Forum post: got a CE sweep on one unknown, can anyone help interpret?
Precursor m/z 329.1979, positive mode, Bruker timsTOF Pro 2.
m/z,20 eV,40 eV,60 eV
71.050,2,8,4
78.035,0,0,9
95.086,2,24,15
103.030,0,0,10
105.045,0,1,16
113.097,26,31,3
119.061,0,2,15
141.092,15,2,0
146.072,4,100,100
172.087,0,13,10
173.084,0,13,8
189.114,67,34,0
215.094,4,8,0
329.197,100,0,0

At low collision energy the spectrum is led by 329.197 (C18H25N4O2+); at high energy, 146.072 (C8H8N3+) takes over.
adduct	[M+H]+
formula	C18H24N4O2
smiles	c1(C#N)cccnc1N1CCN(C(=O)C2CCCOC2CC)CC1
